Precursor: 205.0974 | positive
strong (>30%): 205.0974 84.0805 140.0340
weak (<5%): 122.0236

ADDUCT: [M+H]+
FORMULA: C11H12N2O2
FRAGMENTS: 122.0236 C6H4NO2+, 84.0805 C5H10N+
SMILES: O=C1c2cccnc2OCC2CCCN12
INSTRUMENT: Orbitrap ID-X
COLLISION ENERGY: 20% (normalized)
